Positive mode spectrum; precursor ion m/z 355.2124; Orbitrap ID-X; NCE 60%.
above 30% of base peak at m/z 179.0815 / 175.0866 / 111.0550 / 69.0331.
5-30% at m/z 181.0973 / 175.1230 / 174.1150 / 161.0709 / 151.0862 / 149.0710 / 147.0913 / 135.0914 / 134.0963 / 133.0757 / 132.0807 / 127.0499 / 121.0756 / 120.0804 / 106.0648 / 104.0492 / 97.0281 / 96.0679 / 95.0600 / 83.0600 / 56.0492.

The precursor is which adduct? [M+H]+
What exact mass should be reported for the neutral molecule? 354.2056
Major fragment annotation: 179.0815 C9H11N2O2+, 175.0866 C10H11N2O+, 161.0709 C9H9N2O+, 135.0914 C8H11N2+, 133.0757 C8H9N2+, 111.0550 C5H7N2O+, 97.0281 C5H5O2+, 69.0331 C4H5O+
What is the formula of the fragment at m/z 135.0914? C8H11N2+
What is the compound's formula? C20H26N4O2
Give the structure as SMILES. Cn1ccnc1C1OCCC1C(=O)N1CCCN(c2ccccc2)CC1
